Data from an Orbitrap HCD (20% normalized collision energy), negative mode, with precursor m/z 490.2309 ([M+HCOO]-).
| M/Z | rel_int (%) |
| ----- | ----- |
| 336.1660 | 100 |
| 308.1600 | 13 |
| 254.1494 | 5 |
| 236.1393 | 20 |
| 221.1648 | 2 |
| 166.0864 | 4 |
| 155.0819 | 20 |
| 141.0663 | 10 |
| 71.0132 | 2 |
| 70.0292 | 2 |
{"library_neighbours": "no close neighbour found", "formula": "C22H31N5O5", "fragments": "236.1393 C12H18N3O2-, 155.0819 C7H11N2O2-, 141.0663 C6H9N2O2-", "groups": "amide, ketone, carbamate, benzene ring", "smiles": "CC(C)CC(NC(=O)OCc1ccccc1)C(=O)NC(C(=O)NCC(=O)C=[N+]=[N-])C(C)C", "name": "Z-Lvg-chn2"}
